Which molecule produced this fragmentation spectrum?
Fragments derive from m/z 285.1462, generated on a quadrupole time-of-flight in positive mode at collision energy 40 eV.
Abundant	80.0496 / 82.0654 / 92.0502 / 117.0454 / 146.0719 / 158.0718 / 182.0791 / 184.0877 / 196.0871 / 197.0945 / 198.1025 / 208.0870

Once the [M+H]+ adduct is accounted for, M = 285.1462 - 1.0073 = 284.1389 Da.
For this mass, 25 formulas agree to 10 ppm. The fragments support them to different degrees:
C14H16N6O +1.3 ppm, 96%
C11H17FN6O2 -2.7 ppm, 74%
C13H20N2O5 +6.0 ppm, 60%
Fragments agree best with C14H16N6O, which has 10 rings plus double bonds and a +1.3 ppm error.
Main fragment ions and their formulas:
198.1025 C12H12N3+, loss of C2H5N3O
196.0871 C12H10N3+, loss of C2H7N3O
184.0877 C11H10N3+, loss of C3H7N3O
158.0718 C9H8N3+, loss of C5H9N3O
117.0454 C7H5N2+, loss of C7H12N4O
92.0502 C6H6N+, loss of C8H11N5O
80.0496 C5H6N+, loss of C9H11N5O
Proposed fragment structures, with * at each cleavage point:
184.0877 *C1CN(c2nccc(C)c2C#N)CC1*
158.0718 *CN(C*)c1nccc(C)c1C#N
117.0454 *c1nccc(C)c1C#N
92.0502 *c1nccc(C)c1*
Answer: C14H16N6O, COC1CN(c2nccc(C)c2C#N)CC1c1c[nH]nn1
